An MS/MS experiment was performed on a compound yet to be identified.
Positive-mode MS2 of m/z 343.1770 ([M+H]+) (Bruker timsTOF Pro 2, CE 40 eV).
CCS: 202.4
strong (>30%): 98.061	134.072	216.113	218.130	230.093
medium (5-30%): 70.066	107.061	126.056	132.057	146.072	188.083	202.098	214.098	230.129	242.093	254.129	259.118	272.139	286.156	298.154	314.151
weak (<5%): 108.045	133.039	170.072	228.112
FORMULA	C18H22N4O3
SMILES	CC(C)(C)c1nc(-c2ccc(NC(=O)C3CCC(=O)NC3)cc2)no1
